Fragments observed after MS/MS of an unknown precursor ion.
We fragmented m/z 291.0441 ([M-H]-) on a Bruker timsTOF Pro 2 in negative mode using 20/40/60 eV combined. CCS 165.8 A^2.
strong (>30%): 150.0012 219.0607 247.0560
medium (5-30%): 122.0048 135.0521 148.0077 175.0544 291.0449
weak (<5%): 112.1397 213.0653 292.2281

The [M-H]- assignment implies a neutral mass of 291.0441 + 1.0073 = 292.0514 Da.
62 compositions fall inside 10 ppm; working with C13H12N2O4S (-1.4 ppm; RDBE 9).
Main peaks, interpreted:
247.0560 C12H11N2O2S-, loss of carbon dioxide (CO2)
219.0607 C11H11N2OS-, loss of C2O3
150.0012 C7H4NOS-, loss of C6H7NO3
Which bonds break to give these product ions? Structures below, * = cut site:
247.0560 *C1CCCN1C(=O)c1ncoc1-c1cccs1
150.0012 *c1ncoc1-c1cccs1
Verdict: O=C(O)C1CCCN1C(=O)c1ncoc1-c1cccs1 (formula C13H12N2O4S).
